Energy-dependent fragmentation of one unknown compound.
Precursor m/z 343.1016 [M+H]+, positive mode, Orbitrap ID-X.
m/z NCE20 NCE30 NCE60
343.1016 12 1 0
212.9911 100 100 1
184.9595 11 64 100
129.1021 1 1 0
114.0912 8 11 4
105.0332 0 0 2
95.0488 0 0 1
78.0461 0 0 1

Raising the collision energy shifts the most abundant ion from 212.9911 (C9H10BrO+) to 184.9595 (C7H6BrO+).
Which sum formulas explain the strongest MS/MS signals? 212.9911 C9H10BrO+; 184.9595 C7H6BrO+; 114.0912 C6H12NO+. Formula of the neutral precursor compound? C15H23BrN2O2. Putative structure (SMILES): CCOc1ccc(CNCCN2CCOCC2)cc1Br. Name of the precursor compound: N-(3-bromo-4-ethoxybenzyl)-2-(morpholin-4-yl)ethanamine.
